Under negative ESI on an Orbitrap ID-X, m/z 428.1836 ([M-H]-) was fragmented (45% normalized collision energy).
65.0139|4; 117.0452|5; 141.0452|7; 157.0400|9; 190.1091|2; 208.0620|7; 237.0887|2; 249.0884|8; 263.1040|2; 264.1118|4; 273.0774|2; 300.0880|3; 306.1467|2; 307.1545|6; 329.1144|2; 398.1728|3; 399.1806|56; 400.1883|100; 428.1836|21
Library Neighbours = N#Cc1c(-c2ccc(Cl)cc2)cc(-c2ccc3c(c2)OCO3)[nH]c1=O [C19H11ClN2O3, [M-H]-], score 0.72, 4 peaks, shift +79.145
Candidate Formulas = C16H33Cl2N5O4 (-0.2 ppm), C23H23N7O2 (-1.0 ppm), C18H34F2NO4PS (-1.3 ppm), C21H36NO2PS2 (-3.8 ppm); 64 CHNOPSFCl formulas within 5 ppm
Formula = C23H23N7O2
Smiles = CN1CCN(c2nc(Nc3ccc4c(c3)OCO4)c3cnn(-c4ccccc4)c3n2)CC1
